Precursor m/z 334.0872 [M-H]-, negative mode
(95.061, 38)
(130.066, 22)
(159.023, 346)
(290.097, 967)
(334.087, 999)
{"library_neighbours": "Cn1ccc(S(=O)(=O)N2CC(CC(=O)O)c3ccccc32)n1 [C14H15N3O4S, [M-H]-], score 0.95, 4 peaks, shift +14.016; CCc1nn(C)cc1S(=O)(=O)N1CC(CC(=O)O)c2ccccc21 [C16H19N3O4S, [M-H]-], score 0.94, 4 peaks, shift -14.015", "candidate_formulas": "C8H23ClN5O3PS (-0.9 ppm), C15H17N3O4S (+1.5 ppm), C18H16F3NS (-3.2 ppm), C16H18NO5P (+6.6 ppm), C12H19Cl2N5O2 (+8.6 ppm); 75 CHNOPSFCl formulas within 10 ppm", "formula": "C15H17N3O4S", "precursor_ion": "C15H16N3O4S-", "smiles": "CCn1cc(S(=O)(=O)N2CC(CC(=O)O)c3ccccc32)cn1", "instrument": "Bruker timsTOF Pro 2", "collision_energy": "20 eV", "ccs": "168.7"}
